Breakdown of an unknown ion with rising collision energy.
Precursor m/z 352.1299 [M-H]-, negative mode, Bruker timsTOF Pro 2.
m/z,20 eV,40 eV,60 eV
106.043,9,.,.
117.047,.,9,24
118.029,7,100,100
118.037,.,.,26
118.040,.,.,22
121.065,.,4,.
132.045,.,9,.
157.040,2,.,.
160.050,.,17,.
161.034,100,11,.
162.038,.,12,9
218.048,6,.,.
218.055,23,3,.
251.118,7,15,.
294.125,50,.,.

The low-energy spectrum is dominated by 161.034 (C8H5N2O2-), the high-energy spectrum by 118.029 (C7H4NO-).
{"fragments": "294.125 C17H16N3O2-, 161.034 C8H5N2O2-, 118.029 C7H4NO-, 117.047 C7H5N2-", "formula": "C19H19N3O4", "smiles": "COc1ccc(CCNC(=O)COc2ccc(-c3nnco3)cc2)cc1", "name": "N-[2-(4-methoxyphenyl)ethyl]-2-[4-(1,3,4-oxadiazol-2-yl)phenoxy]acetamide"}
